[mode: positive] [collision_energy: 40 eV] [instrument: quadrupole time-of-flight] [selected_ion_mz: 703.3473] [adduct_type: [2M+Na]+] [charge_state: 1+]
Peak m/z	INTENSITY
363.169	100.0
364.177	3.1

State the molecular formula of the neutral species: C20H24N2O3
